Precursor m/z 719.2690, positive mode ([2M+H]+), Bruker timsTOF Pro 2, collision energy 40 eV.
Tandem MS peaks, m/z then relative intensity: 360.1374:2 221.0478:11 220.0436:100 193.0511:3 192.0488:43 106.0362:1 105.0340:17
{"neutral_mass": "359.1304", "formula": "C18H21N3O3S", "diagnostic_ions": "105.0340 = benzoyl", "name": "4-[(4R)-3-benzoyl-1,3-thiazolidine-4-carbonyl]-1-cyclopropylpiperazin-2-one", "smiles": "C(=O)(c1ccccc1)N1CSCC1C(=O)N1CCN(C2CC2)C(=O)C1"}
